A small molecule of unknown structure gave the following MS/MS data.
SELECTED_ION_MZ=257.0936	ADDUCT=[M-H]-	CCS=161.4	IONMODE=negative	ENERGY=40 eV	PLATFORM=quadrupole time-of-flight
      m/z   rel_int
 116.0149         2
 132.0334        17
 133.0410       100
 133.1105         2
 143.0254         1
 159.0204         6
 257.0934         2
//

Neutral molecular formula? C14H14N2O3. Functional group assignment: amide; phenol; nitrile; benzene ring. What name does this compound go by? N-(5-cyano-2-hydroxyphenyl)-7-oxabicyclo[2.2.1]heptane-2-carboxamide. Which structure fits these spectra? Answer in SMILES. N#Cc1ccc(O)c(NC(=O)C2CC3CCC2O3)c1.
